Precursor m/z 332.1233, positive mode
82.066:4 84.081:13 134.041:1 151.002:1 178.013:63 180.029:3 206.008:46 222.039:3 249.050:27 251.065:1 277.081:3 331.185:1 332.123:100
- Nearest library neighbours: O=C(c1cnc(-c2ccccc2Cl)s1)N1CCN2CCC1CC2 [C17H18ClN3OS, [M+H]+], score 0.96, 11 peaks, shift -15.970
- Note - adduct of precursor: [M+H]+
- Molecule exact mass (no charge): 331.1155
- Candidate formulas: C17H18FN3OS (+1.7 ppm), C16H20ClF2NO2 (+2.9 ppm), C12H13N9O3 (+5.7 ppm), C19H19ClFNO (+6.4 ppm); 56 CHNOPSFCl formulas within 10 ppm
- What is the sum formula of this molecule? C17H18FN3OS
- The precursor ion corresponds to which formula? C17H19FN3OS+
- Annotated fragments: 249.050 C12H10FN2OS+, 206.008 C10H5FNOS+, 178.013 C9H5FNS+
- Substructure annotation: amide; tertiary amine; benzene ring; piperidine; thiazole; aryl fluoride
- Enter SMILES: O=C(c1cnc(-c2ccccc2F)s1)N1CCN2CCC1CC2
- Instrument: Bruker timsTOF Pro 2
- Which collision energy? 20/40/60 eV combined
- CCS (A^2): 184.9
